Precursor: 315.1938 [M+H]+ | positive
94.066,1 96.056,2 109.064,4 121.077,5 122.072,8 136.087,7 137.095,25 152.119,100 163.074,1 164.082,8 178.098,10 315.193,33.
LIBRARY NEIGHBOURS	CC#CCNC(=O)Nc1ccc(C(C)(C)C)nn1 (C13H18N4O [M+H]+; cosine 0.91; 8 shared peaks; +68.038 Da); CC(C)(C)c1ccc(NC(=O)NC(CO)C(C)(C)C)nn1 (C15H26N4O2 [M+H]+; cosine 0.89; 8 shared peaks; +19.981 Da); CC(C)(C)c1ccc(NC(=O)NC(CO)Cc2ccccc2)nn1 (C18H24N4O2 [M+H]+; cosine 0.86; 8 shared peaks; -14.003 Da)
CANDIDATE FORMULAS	C16H22N6O (+3.2 ppm), C12H27FN2O6 (+3.8 ppm), C10H24F2N6O3 (-4.0 ppm), C16H30N2S2 (+4.7 ppm); 22 CHNOPSFCl formulas within 10 ppm
FORMULA	C16H22N6O
GROUPS	urea; pyrazole
SMILES	CC(C)(C)c1ccc(NC(=O)NC2CCc3[nH]ncc3C2)nn1
NAME	1-(6-tert-butylpyridazin-3-yl)-3-(4,5,6,7-tetrahydro-1H-indazol-5-yl)urea
INSTRUMENT	Bruker timsTOF Pro 2
COLLISION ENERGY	stepped 20/40/60 eV
CCS	187.1
